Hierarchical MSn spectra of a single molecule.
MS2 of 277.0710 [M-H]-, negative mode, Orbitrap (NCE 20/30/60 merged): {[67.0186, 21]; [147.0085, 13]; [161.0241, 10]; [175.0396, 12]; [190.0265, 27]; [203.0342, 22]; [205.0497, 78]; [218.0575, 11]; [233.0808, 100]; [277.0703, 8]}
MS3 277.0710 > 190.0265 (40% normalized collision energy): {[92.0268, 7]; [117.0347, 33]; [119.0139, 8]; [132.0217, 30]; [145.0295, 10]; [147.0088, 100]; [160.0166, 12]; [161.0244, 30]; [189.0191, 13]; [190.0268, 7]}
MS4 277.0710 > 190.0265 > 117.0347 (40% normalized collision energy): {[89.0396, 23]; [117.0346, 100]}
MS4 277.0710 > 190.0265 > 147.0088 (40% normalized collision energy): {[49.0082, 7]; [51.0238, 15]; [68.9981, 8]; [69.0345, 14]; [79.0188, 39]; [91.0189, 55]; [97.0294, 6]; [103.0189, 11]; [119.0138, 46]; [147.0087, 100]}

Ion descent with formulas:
C14H13O6- -(C4H7O2)-> C10H6O4- -(C2H3O)-> C8H3O3-
Question: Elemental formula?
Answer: C14H14O6
Question: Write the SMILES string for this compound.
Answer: COc1cc(OC)c2c(=O)cc(CCC(=O)O)oc2c1
